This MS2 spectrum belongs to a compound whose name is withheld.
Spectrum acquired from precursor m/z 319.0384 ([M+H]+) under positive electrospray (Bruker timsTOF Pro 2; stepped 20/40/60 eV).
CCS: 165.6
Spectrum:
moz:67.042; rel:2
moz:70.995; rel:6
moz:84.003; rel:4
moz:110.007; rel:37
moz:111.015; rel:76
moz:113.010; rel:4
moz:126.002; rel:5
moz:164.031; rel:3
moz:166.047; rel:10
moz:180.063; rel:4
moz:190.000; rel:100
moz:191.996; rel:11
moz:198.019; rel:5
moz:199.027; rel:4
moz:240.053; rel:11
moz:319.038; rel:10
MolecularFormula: C12H12F2N2O2S2. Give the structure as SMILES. CS(=O)(=O)Cc1nc(CNc2ccc(F)c(F)c2)cs1.
